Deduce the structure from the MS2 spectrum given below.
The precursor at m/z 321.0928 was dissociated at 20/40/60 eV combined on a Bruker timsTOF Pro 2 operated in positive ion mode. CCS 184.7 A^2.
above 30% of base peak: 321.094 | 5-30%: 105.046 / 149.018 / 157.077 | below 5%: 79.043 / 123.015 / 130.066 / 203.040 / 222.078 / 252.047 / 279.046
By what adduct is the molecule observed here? [M+H]+
Assigned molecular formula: C16H12N6S
Putative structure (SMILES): N#Cc1ccc(Sc2nnc(-c3ccncc3)n2C2CC2)nc1
Name: 6-{[4-cyclopropyl-5-(pyridin-4-yl)-4H-1,2,4-triazol-3-yl]sulfanyl}pyridine-3-carbonitrile
